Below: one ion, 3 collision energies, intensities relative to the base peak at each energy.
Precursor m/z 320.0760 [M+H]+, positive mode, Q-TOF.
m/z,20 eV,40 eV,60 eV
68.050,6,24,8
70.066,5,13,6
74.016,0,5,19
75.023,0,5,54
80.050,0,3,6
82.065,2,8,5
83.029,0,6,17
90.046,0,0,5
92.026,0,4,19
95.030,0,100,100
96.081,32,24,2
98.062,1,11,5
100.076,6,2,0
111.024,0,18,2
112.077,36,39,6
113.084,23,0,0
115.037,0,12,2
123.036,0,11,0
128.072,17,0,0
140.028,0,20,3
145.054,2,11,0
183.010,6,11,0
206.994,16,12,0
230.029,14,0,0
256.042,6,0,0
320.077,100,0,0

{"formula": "C13H15F2NO4S", "smiles": "O=S(=O)(c1ccccc1OC(F)F)N1CCOCC12CC2"}
